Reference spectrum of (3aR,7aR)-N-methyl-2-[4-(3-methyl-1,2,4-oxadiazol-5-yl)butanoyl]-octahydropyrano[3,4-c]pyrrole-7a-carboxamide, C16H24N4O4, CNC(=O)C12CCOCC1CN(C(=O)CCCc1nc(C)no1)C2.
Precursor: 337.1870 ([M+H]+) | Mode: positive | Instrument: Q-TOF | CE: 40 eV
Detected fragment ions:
82.066(4)[C5H8N+] 83.025(3)[C3H3N2O+] 96.045(3)[C5H6NO+] 97.066(3)[C6H9O+] 97.077(4)[C5H9N2+] 125.072(25)[C6H9N2O+] 126.092(43)[C7H12NO+] 153.067(100)[C7H9N2O2+] 154.087(12)[C8H12NO2+] 167.119(9)[C9H15N2O+] 185.129(34)[C9H17N2O2+]
